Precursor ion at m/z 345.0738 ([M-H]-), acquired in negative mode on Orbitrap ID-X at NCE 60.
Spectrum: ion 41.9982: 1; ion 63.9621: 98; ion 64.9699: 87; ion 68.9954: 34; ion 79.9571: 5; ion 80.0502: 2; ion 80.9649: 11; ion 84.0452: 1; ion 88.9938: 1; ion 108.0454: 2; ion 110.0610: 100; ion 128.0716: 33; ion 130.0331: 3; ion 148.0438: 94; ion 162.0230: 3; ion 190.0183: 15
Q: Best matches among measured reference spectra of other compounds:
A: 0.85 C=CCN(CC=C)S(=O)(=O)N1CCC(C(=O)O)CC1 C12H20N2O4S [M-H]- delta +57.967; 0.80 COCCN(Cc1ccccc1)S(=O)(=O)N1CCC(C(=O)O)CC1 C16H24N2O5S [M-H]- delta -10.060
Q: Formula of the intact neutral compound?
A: C11H17F3N2O5S
Q: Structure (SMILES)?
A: O=C(O)C1CCCN(S(=O)(=O)N2CCC(O)(C(F)(F)F)C2)C1
